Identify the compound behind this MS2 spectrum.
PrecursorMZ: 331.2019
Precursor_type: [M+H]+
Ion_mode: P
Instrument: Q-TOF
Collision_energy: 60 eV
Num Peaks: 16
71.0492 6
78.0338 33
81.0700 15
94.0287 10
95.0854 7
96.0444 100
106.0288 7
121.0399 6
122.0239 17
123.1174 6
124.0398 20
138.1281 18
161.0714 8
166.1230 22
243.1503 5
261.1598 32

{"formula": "C19H26N2O3", "smiles": "O=C(c1ccnc(OC2CCOC2)c1)N1CCC2(CCCC2)CC1", "name": "8-[2-(oxolan-3-yloxy)pyridine-4-carbonyl]-8-azaspiro[4.5]decane"}
